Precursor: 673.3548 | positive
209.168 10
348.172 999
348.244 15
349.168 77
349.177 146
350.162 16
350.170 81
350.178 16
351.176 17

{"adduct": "[2M+Na]+", "formula": "C16H27N3O2S", "precursor_ion": "C32H54N6NaO4S2+", "fragments": "348.172 C16H27N3NaO2S+", "groups": "amide, alcohol, tertiary amine, piperazine, thiazole", "smiles": "Cc1nc(CC(=O)N2CCN(CC(O)C(C)(C)C)CC2)cs1", "instrument": "Bruker timsTOF Pro 2", "collision_energy": "40 eV", "ccs": "272.1"}
